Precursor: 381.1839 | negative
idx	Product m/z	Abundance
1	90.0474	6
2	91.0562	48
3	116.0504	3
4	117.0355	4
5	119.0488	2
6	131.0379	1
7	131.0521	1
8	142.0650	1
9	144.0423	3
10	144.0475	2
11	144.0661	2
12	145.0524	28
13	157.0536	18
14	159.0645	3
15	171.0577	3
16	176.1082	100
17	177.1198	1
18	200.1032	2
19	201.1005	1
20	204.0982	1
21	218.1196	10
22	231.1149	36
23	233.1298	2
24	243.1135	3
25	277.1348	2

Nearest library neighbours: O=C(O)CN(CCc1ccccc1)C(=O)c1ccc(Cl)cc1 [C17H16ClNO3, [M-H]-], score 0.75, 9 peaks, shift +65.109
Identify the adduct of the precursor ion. [M-H]-
Formulas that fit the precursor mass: C20H31O5P (+0.7 ppm), C22H26N2O4 (+5.0 ppm), C18H30F3O3P (+7.1 ppm), C22H29F3S (-7.9 ppm), C16H35N2O2PS2 (+8.9 ppm); 70 CHNOPSFCl formulas within 10 ppm
From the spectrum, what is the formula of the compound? C22H26N2O4
Putative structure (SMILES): O=C(O)CN(CCc1ccccc1)C(=O)c1ccc(CN2CCOCC2)cc1
Instrument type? Bruker timsTOF Pro 2
Collision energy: 60 eV
CCS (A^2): 208.6
